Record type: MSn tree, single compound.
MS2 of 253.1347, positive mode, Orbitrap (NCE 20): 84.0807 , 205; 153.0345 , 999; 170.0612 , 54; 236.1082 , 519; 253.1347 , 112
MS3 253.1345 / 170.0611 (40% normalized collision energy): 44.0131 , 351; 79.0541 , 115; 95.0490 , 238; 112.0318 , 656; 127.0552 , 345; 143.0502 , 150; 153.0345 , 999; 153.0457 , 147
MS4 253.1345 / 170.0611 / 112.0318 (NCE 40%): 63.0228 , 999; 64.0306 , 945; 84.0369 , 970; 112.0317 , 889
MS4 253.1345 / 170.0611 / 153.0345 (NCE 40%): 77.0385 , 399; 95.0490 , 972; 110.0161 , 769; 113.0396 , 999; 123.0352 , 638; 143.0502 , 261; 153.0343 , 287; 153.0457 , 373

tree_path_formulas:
C13H18FN2O2+, minus C5H9N gives C8H9FNO2+, minus C2H4NO gives C6H5FO+
C13H18FN2O2+, minus C5H9N gives C8H9FNO2+, minus H3N gives C8H6FO2+
Question: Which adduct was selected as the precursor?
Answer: [M+H]+
Question: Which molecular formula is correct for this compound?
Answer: C13H17FN2O2
Question: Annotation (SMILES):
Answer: COc1ccc(C(=O)NCC2(CN)CC2)cc1F
